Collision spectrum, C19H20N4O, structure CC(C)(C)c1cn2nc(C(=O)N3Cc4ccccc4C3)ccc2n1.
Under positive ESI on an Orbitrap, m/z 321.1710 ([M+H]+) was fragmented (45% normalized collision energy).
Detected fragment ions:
BIG PEAKS [over 30%] at m/z 105.0333 146.0598 [C9H8NO+].
MID-SIZE PEAKS [5 to 30%] at m/z 95.0489 118.0649 [C8H8N+] 119.0490 176.1181 [C10H14N3+] 321.1708 [C19H21N4O+].
SMALL PEAKS [up to 5%] at m/z 144.0805.
